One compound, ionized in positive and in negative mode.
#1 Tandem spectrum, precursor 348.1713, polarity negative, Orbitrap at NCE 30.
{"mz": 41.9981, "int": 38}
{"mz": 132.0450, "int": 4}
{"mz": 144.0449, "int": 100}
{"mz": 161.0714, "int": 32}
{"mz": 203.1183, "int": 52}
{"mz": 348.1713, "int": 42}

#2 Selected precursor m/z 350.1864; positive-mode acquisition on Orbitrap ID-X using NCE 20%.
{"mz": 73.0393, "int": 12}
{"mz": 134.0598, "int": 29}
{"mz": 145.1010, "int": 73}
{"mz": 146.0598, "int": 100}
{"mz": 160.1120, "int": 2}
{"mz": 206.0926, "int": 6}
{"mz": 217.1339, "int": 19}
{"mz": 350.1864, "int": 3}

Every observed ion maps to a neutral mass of 349.1786 from 348.1713 as [M-H]-; 349.1791 from 350.1864 as [M+H]+.
Q: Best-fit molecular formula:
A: C21H23N3O2
Q: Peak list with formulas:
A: from the [M+H]+ precursor, 217.1339 C13H17N2O+, 146.0598 C9H8NO+, 145.1010 C11H13+, 134.0598 C8H8NO+, 73.0393 C2H5N2O+
Q: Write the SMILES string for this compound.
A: O=C1Cc2cc(CNC(=O)NC3CCCCc4ccccc43)ccc2N1
